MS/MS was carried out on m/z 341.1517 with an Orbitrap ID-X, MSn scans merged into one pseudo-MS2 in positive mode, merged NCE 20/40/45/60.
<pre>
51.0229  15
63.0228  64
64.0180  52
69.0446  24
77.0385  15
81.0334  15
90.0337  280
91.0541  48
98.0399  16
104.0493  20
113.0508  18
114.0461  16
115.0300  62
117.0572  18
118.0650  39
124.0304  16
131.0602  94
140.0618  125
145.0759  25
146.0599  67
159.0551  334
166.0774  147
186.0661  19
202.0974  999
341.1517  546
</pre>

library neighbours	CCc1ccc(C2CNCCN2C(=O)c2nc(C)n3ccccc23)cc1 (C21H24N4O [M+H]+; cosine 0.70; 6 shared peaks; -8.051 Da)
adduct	[M+H]+
candidate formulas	C17H25FN2S2 (+0.3 ppm), C9H21FN8O3S (+0.8 ppm), C17H17FN6O (-1.1 ppm), C22H19F3 (+1.6 ppm); 29 CHNOPSFCl formulas within 5 ppm
formula	C17H17FN6O
fragments	202.0974 C11H12N3O+, 166.0774 C8H9FN3+, 159.0551 C9H7N2O+, 140.0618 C6H7FN3+, 131.0602 C8H7N2+, 64.0180 C4H2N+
rdbe	12
smiles	Cn1c(N2CCN(c3ncc(F)cn3)CC2)nc2ccccc2c1=O
